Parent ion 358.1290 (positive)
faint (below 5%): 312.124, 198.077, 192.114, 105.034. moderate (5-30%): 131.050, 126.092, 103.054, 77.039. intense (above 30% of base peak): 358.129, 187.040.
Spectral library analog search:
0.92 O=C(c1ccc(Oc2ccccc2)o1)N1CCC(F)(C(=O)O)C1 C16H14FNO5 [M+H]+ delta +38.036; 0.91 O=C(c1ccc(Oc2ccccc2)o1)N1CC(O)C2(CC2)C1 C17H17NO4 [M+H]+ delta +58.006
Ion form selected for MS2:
[M+H]+
Elemental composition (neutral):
C19H19NO6
Annotated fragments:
187.040 C11H7O3+; 131.050 C9H7O+; 77.039 C6H5+
What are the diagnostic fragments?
77.039 = phenyl
Which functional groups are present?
carboxylic acid, amide, benzene ring, pyrrolidine, furan
Identify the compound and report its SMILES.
O=C(c1ccc(Oc2ccccc2)o1)N1CC2COCCC2(C(=O)O)C1
Instrument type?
Bruker timsTOF Pro 2
CE:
20/40/60 eV combined
CCS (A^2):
186.6
